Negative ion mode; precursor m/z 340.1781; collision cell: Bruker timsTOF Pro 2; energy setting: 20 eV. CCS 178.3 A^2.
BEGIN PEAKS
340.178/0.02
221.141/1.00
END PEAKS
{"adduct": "[M-H]-", "candidate_formulas": "C18H23N5O2 (+0.6 ppm), C10H27N7O4S (+2.5 ppm), C17H28ClN3O2 (-4.8 ppm), C15H29F2NO3S (+5.1 ppm); 30 CHNOPSFCl formulas within 10 ppm", "formula": "C18H23N5O2", "precursor_ion": "C18H22N5O2-", "fragments": "221.141 C11H17N4O-", "smiles": "O=C(NCCn1cccn1)C1CCCN(C(=O)Nc2ccccc2)C1", "name": "N1-phenyl-N3-[2-(1H-pyrazol-1-yl)ethyl]piperidine-1,3-dicarboxamide"}
